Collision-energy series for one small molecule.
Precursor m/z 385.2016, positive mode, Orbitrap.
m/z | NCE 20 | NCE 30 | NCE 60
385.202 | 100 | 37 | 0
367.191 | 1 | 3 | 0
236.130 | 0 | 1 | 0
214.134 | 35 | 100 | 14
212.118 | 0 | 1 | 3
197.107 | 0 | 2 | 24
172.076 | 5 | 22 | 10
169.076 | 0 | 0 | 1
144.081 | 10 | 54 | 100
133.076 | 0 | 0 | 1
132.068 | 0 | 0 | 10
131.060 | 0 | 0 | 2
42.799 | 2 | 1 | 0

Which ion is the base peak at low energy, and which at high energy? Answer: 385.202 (C24H25N4O+) and 144.081 (C10H10N+), respectively.
- Anyone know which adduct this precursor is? [M+H]+
- Exercise: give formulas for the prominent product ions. 214.134 C13H16N3+, 197.107 C13H13N2+, 172.076 C11H10NO+, 144.081 C10H10N+
- What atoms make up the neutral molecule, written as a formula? C24H24N4O
- Best-matching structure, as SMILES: Cn1cc(CC(=O)N2CCC(c3ccc4cccnc4n3)CC2)c2ccccc21
